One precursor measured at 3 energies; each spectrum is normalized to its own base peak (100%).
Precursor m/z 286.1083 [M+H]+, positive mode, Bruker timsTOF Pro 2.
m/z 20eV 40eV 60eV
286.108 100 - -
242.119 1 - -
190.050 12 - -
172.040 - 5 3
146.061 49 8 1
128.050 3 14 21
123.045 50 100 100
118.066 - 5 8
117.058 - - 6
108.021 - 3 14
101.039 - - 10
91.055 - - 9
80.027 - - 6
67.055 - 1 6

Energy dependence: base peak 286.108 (C16H16NO4+) at low CE -> 123.045 (C7H7O2+) at high CE.
FRAGMENTS: 190.050 C10H8NO3+; 146.061 C9H8NO+; 128.050 C9H6N+; 123.045 C7H7O2+; 108.021 C6H4O2+
FORMULA: C16H15NO4
NAME: 1-(5-ethylfuran-2-carbonyl)-2,3-dihydro-1H-indole-5-carboxylic acid
SMILES: CCc1ccc(C(=O)N2CCc3cc(C(=O)O)ccc32)o1
